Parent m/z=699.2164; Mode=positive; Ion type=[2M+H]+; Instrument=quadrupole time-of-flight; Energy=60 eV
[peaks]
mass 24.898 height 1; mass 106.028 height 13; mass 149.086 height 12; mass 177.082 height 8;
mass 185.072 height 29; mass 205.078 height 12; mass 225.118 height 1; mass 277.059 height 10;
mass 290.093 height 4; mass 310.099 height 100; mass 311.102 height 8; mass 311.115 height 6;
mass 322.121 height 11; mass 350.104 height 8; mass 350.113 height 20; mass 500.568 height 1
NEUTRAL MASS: 349.1038
FORMULA: C17H14F3N3O2
PRECURSOR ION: C34H29F6N6O4+
SMILES: O=C1NCCN(C(=O)c2cccnc2)C1c1ccccc1C(F)(F)F
